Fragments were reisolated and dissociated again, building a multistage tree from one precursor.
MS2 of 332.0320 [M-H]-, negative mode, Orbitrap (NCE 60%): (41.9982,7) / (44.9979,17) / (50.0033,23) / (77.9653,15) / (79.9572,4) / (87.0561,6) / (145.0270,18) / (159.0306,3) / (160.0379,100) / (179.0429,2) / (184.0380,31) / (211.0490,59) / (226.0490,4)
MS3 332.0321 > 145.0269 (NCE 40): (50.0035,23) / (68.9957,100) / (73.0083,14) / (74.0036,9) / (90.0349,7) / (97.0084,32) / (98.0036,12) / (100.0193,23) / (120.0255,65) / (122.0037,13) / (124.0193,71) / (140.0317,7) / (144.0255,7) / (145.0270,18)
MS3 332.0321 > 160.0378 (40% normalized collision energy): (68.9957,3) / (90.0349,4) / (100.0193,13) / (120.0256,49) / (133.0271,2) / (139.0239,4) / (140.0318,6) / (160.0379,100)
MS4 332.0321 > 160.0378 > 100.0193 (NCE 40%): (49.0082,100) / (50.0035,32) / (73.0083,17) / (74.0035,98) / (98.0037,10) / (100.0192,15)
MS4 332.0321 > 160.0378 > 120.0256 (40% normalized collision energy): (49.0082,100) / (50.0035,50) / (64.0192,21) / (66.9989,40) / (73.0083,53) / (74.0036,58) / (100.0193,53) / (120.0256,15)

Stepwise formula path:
C12H9F3N3O3S- -(C5H5N3O3S)-> C7H4F3-
FORMULA	C12H10F3N3O3S
SMILES	CC(=O)NS(=O)(=O)c1cnn(-c2cccc(C(F)(F)F)c2)c1
